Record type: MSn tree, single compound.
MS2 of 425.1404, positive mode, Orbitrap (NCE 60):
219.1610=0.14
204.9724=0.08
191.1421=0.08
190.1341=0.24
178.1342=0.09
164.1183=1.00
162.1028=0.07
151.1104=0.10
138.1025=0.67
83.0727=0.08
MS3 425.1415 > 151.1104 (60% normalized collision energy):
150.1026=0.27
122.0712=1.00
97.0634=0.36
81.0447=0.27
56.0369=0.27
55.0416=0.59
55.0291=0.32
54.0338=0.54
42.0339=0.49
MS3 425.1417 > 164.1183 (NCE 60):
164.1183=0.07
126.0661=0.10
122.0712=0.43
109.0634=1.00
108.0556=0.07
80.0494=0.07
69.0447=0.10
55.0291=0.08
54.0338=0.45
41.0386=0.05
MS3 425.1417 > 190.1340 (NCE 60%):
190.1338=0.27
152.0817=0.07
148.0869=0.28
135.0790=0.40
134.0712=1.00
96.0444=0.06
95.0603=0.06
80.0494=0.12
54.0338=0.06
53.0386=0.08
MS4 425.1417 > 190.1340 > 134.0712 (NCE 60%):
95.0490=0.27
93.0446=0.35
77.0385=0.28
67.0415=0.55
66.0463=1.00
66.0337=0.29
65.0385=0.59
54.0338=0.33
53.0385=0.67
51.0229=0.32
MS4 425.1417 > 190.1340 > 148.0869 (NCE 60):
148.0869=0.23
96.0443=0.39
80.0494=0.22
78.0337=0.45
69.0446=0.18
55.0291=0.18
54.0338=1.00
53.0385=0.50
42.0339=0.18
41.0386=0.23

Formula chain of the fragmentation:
C19H26ClN4O3S+ -(C11H13ClNO3S)-> C8H13N3+
C19H26ClN4O3S+ -(C10H12ClNO3S)-> C9H14N3+
C19H26ClN4O3S+ -(C8H10ClNO3S)-> C11H16N3+ -(C4H8)-> C7H8N3+
C19H26ClN4O3S+ -(C8H10ClNO3S)-> C11H16N3+ -(C3H6)-> C8H10N3+
Fragmented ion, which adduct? [M+H]+. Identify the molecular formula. C19H25ClN4O3S. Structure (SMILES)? COc1ccc(S(=O)(=O)N2CCCC(c3nnc4n3CCCCC4)C2)cc1Cl.
